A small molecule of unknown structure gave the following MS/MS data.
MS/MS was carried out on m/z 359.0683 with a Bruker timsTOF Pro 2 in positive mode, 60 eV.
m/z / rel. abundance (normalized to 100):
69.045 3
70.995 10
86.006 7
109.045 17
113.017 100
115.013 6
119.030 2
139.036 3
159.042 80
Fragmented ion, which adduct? [M+H]+. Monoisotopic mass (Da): 358.0599. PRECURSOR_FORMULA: C15H14F3N2O3S+. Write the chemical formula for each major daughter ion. 159.042 C8H6F3+; 139.036 C8H5F2+; 113.017 C4H5N2S+; 109.045 C7H6F+; 86.006 C3H4NS+. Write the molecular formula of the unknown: C15H13F3N2O3S. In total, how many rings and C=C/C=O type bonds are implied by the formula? 9. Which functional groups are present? ester, amide, methoxy, benzene ring, thiazole, trifluoromethyl. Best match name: methyl 2-(2-{2-[3-(trifluoromethyl)phenyl]acetamido}-1,3-thiazol-4-yl)acetate. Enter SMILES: COC(=O)Cc1csc(NC(=O)Cc2cccc(C(F)(F)F)c2)n1.
